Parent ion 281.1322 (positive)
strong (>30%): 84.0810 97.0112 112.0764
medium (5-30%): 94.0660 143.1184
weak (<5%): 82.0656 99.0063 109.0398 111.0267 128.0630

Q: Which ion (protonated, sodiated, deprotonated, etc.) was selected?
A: [M+H]+
Q: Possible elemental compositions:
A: C7H20N8S2 (-1.1 ppm), C14H20N2O2S (+1.3 ppm), C13H25ClO2S (-5.2 ppm), C11H19ClF2N4 (-6.1 ppm); 24 CHNOPSFCl formulas within 10 ppm
Q: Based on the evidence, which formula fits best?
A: C14H20N2O2S
Q: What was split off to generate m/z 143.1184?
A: C7H6OS
Q: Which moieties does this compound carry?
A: amide, piperidine, thiophene
Q: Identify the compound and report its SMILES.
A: CNC(=O)C1CCN(C(=O)CCc2cccs2)CC1
Q: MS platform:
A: Bruker timsTOF Pro 2
Q: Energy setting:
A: 40 eV
Q: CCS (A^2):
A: 162.9
